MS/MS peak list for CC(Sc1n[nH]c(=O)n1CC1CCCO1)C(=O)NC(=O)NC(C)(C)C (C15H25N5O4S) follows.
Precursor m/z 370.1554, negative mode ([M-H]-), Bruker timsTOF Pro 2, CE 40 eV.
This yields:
**large, > 30 %** 199.0418
**medium, 5–30 %** 200.0511, 271.0867 [C10H15N4O3S-]
**small, ≤ 5 %** 127.9935 [C3H2N3OS-], 157.0457 [C6H9N2OS-], 168.0783 [C7H10N3O2-], 170.0030 [C5H4N3O2S-], 183.0891, 201.0503
CCS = 193.1
